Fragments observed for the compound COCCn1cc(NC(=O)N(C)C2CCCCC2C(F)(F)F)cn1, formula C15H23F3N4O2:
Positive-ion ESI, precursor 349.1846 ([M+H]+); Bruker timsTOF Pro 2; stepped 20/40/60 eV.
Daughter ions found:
strong (>30%): 136.0511 [C6H6N3O+] 168.0774 [C7H10N3O2+] 349.1858 [C15H24F3N4O2+]
medium (5-30%): 81.0456 109.0413 131.0672 [C7H9F2+] 182.1156 [C8H15F3N+]
weak (<5%): 93.0455 108.0564 110.0380 111.0613
